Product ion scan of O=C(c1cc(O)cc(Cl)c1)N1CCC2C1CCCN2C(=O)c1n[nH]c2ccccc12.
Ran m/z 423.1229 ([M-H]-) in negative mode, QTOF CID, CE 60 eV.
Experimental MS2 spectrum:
mz,intensity,formula
279.0915,100,C14H16ClN2O2-
243.1148,21,C14H15N2O2-
240.1147,6,C14H14N3O-
170.0018,6,C7H5ClNO2-
134.0247,6,C7H4NO2-
126.9953,6,C6H4ClO-
117.0463,21,C7H5N2-
116.0263,8,
Ion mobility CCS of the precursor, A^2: 197.5
